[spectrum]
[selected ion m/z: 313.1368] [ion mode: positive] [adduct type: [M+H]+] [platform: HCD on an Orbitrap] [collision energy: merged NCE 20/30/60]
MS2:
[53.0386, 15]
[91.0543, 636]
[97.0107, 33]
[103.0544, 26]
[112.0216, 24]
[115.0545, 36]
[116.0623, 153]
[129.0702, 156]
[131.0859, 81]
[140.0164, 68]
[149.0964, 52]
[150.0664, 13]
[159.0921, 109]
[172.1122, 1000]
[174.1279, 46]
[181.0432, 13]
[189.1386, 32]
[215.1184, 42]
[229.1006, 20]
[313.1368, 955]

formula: C18H20N2OS
smiles: CC(=NNC(=O)Cc1cccs1)c1ccc2c(c1)CCCC2
